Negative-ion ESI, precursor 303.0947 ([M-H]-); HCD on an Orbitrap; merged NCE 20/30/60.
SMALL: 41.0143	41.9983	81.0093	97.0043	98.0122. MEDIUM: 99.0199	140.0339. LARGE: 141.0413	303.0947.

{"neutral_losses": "C6H10O5 (an anhydrohexose) to 141.0413", "formula": "C10H16N4O7", "smiles": "Nc1nc(=O)c(OC2OC(CO)C(O)C(O)C2O)c(N)[nH]1", "name": "Vicine", "main_family": "Fabaceae"}
